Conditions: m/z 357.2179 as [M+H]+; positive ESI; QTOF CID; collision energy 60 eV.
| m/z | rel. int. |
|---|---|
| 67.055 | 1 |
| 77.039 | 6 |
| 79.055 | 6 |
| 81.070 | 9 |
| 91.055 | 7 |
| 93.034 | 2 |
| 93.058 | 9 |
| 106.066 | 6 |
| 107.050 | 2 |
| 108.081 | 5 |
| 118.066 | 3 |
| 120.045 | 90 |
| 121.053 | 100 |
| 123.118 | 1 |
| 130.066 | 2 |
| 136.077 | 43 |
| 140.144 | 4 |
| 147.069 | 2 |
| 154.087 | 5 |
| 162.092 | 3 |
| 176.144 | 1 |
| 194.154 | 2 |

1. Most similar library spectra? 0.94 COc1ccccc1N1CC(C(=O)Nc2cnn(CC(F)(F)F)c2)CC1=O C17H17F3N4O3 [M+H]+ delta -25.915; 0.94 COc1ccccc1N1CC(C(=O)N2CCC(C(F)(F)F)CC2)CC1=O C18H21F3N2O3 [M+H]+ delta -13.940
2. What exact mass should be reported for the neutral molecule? 356.2100
3. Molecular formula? C21H28N2O3
4. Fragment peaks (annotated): 136.077 C8H10NO+; 121.053 C7H7NO+; 120.045 C7H6NO+; 106.066 C7H8N+; 93.058 C6H7N+; 91.055 C7H7+; 81.070 C6H9+; 77.039 C6H5+
5. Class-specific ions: 77.039 = phenyl
6. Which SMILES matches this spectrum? COc1ccccc1N1CC(C(=O)N2CCCC3CCCCC32)CC1=O
